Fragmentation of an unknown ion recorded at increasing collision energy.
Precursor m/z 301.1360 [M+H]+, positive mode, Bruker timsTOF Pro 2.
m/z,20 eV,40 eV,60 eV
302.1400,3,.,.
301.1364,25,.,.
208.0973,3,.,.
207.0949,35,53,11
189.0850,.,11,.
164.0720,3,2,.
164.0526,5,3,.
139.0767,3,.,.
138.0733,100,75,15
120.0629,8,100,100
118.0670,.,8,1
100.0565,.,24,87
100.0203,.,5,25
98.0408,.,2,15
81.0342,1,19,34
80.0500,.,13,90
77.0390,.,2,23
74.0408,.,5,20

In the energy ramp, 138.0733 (C5H10F2NO+) starts as the base peak and 120.0629 (C5H8F2N+) ends as it.
Question: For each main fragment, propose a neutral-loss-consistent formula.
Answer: 207.0949 C8H13F2N2O2+; 189.0850 C8H11F2N2O+; 138.0733 C5H10F2NO+; 120.0629 C5H8F2N+; 100.0565 C5H7FN+; 77.0390 C6H5+; 74.0408 C3H5FN+
Question: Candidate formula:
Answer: C14H18F2N2O3
Question: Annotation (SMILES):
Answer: O=C(NCCOc1ccccc1)N1CC(F)(F)CC1CO
